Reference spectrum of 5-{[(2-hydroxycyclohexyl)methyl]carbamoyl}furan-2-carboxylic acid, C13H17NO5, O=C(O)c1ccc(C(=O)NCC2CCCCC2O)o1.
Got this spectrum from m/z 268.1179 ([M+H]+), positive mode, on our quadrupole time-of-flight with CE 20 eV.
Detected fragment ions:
mz: [95.0865,139.0031,156.0296,168.0303,182.0429,250.1077]
rel: [63,40,68,97,3,100]
